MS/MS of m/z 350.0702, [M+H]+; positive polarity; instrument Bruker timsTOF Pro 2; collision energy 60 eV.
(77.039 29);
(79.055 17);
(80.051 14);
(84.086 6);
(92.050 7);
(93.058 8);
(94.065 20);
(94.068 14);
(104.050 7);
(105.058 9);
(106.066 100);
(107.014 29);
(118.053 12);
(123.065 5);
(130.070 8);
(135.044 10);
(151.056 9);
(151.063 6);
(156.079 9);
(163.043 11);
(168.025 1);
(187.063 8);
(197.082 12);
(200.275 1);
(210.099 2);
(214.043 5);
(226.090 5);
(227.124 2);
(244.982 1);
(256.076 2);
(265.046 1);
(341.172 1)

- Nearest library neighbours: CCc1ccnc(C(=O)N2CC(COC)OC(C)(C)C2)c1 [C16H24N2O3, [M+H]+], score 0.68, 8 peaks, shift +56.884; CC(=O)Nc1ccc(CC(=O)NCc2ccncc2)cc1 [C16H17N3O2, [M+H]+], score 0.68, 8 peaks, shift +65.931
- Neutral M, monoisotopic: 349.0620
- What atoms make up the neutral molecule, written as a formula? C16H15NO6S
- Propose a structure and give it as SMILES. O=C(O)Cc1cccc(NS(=O)(=O)c2cccc3c2OCCO3)c1
- So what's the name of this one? 2-[3-(2,3-dihydro-1,4-benzodioxine-5-sulfonamido)phenyl]acetic acid
